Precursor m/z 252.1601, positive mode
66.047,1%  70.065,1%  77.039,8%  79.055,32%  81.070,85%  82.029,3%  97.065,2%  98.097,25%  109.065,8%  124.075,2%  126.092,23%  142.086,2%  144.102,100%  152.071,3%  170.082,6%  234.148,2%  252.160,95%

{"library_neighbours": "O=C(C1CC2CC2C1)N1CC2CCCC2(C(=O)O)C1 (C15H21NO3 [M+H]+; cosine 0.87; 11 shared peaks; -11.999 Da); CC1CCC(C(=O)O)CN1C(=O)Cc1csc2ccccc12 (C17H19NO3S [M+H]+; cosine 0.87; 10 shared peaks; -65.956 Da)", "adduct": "[M+H]+", "formula": "C14H21NO3", "precursor_ion": "C14H22NO3+", "groups": "carboxylic acid, amide, piperidine", "smiles": "CC1CCC(C(=O)O)CN1C(=O)C1CC=CCC1", "instrument": "Bruker timsTOF Pro 2", "collision_energy": "stepped 20/40/60 eV", "ccs": "157.7"}
